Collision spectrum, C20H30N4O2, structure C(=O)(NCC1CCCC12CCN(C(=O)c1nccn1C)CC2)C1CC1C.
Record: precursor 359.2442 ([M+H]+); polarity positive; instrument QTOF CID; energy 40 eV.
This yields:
79.0541 (3%) C6H7+; 83.0492 (39%) C5H7O+; 83.0605 (14%) C4H7N2+;
93.0698 (8%) C7H9+; 107.0861 (7%) C8H11+; 109.0400 (48%) C5H5N2O+;
109.1015 (6%) C8H13+; 126.0666 (11%) C5H8N3O+; 135.1173 (12%) C10H15+;
138.0667 (45%) C6H8N3O+; 152.0824 (6%) C7H10N3O+; 152.1440 (10%) C10H18N+;
195.1498 (22%) C11H19N2O+; 260.1764 (100%) C15H22N3O+; 277.2029 (78%) C15H25N4O+;
359.2442 (18%) C20H31N4O2+
CCS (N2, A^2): 183.4
